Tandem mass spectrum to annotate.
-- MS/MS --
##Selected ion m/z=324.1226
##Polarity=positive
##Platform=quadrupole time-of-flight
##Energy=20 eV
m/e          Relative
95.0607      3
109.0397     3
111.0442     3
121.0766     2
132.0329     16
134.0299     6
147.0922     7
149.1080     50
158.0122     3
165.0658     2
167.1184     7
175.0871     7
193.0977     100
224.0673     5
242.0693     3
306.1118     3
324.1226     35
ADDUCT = [M+H]+
FORMULA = C14H18ClN5O2
GROUPS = amide, pyrazole, aryl chloride
SMILES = Cc1n[nH]c(NC(=O)C2CCCOC2c2ccnn2C)c1Cl
